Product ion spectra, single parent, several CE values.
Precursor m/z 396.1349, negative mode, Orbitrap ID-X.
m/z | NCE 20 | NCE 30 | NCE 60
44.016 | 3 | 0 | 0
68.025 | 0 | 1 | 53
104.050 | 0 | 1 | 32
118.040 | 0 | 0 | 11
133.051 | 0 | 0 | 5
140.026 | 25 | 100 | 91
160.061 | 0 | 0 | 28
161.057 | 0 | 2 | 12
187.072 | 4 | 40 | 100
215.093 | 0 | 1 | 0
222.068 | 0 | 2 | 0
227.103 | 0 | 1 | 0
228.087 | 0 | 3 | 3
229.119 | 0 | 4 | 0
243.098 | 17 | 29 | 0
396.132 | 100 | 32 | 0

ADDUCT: [M-H]-
FORMULA: C19H20ClN7O
SMILES: c1cc(N2CCCC(C(=O)Nc3ccc(C)cc3Cl)C2)nnc1-n1cncn1
